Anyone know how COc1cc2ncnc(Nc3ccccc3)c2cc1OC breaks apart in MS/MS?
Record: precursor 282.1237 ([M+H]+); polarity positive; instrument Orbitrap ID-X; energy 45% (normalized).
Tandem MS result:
98.0960 7
126.1274 6
172.1096 6
237.0893 9
238.0976 26 C14H12N3O+
266.0925 100 C15H12N3O2+
267.1007 20 C15H13N3O2+
282.1240 41 C16H16N3O2+
